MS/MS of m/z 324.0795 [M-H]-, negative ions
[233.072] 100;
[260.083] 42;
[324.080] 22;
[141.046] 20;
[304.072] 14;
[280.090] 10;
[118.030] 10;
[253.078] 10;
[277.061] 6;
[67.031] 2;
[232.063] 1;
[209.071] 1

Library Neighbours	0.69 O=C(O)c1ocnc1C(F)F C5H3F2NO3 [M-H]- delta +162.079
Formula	C17H12FN3O3
Smiles	O=C(O)c1ccc(F)c(NC(=O)c2cccc(-n3cccn3)c2)c1
Instrument	Bruker timsTOF Pro 2
Collision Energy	20/40/60 eV combined
Ccs	171.3
